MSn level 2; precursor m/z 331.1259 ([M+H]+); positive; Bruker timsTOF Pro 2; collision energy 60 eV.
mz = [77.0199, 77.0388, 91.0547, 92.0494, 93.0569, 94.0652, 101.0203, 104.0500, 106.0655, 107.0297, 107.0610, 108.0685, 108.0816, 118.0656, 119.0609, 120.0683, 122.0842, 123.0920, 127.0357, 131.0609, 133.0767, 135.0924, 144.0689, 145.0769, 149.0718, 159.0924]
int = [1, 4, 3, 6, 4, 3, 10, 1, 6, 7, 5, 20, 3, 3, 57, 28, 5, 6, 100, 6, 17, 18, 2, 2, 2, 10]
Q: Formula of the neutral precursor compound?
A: C18H16F2N2O2
Q: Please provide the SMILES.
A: CN1C(=O)CCN(C(=O)Cc2cccc(F)c2F)c2ccccc21
